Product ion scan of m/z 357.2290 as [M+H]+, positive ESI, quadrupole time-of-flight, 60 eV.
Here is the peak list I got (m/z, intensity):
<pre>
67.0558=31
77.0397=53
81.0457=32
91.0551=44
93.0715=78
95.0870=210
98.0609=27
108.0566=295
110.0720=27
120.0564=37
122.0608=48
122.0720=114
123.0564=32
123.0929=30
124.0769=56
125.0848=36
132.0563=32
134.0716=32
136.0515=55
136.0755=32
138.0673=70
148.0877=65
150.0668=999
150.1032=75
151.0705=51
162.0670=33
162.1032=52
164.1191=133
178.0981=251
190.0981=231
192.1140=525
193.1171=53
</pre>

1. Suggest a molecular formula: C20H28N4O2
2. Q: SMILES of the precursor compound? O=C(C(C1CC1)C1CC1)N1CCOC(c2ccnc(N3CCCC3)n2)C1
3. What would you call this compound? 2,2-dicyclopropyl-1-{2-[2-(pyrrolidin-1-yl)pyrimidin-4-yl]morpholin-4-yl}ethan-1-one
